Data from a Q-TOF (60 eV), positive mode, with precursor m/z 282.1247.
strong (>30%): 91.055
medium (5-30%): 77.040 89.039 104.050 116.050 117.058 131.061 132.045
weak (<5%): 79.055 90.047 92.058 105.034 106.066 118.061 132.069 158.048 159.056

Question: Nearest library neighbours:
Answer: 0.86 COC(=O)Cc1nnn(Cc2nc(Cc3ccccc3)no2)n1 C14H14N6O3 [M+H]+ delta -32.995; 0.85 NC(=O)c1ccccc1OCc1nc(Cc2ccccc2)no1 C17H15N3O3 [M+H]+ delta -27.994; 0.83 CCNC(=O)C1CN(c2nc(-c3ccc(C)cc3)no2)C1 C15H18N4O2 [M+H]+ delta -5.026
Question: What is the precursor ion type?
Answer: [M+H]+
Question: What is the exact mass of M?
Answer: 281.1164
Question: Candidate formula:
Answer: C16H15N3O2
Question: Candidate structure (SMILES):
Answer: n1oc2c(c1-c1nc(Cc3ccccc3)no1)CCCC2
